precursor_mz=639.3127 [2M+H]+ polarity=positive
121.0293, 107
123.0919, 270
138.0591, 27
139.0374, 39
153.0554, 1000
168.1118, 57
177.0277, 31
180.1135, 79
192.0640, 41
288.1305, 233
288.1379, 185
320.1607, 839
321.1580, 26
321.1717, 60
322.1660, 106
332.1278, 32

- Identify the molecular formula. C16H21N3O4
- Formula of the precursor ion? C32H43N6O8+
- Assign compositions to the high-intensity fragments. 320.1607 C16H22N3O4+; 153.0554 C8H9O3+; 123.0919 C7H11N2+
- Output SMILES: COC(=O)c1cc(CNC(=O)C(C)c2c(C)n[nH]c2C)oc1C
- Name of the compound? methyl 5-{[2-(3,5-dimethyl-1H-pyrazol-4-yl)propanamido]methyl}-2-methylfuran-3-carboxylate
- Instrument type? Bruker timsTOF Pro 2
- Collision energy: 20/40/60 eV combined
- Collision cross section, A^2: 241.5
